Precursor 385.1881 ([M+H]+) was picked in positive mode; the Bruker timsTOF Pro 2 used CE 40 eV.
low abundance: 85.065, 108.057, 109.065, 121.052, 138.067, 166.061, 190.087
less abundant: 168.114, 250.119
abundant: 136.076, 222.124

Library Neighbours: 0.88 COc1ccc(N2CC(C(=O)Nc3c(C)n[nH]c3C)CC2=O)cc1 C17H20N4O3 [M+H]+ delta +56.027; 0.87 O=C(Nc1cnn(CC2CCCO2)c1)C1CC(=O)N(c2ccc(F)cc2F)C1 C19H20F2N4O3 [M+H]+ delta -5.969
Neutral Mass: 384.1798
Candidate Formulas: C20H24N4O4 (+2.8 ppm), C15H25ClN8O2 (+5.0 ppm), C10H25ClF4N8O (+8.4 ppm); 81 CHNOPSFCl formulas within 10 ppm
Formula: C20H24N4O4
Fragments: 250.119 C12H16N3O3+, 222.124 C11H16N3O2+, 168.114 C8H14N3O+, 166.061 C7H8N3O2+, 136.076 C8H10NO+, 108.057 C5H6N3+
Smiles: COc1ccc(N2CC(C(=O)Nc3cnn(CC4CCCO4)c3)CC2=O)cc1
Name: 1-(4-methoxyphenyl)-5-oxo-N-{1-[(oxolan-2-yl)methyl]-1H-pyrazol-4-yl}pyrrolidine-3-carboxamide
